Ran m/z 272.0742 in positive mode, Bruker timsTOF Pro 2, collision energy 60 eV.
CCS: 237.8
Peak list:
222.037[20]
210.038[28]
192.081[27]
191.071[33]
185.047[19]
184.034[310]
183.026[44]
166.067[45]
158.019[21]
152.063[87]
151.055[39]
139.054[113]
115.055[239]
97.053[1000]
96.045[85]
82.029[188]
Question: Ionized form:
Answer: [M+H]+
Question: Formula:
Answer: C15H13NO2S
Question: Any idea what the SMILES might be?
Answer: Cc1cnc(CS(=O)c2ccc3ccccc3c2)o1
